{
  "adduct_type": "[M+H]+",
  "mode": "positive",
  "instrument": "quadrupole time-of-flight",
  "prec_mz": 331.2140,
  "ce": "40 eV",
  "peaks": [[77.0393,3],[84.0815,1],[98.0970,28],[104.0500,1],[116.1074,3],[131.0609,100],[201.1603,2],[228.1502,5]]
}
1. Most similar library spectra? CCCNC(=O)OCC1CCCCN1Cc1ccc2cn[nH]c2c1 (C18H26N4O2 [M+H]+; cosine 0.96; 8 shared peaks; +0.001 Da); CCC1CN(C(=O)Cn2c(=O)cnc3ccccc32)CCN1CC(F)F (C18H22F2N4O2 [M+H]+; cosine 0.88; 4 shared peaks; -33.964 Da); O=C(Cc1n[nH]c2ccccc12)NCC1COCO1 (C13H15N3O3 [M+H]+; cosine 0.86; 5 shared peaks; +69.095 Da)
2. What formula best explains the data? C18H26N4O2
3. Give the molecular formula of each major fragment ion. 228.1502 C14H18N3+; 131.0609 C8H7N2+; 98.0970 C6H12N+
4. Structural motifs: tertiary amine; carbamate; benzene ring; piperidine; pyrazole
5. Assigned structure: CC(C)NC(=O)OCC1CCCCN1Cc1ccc2cn[nH]c2c1
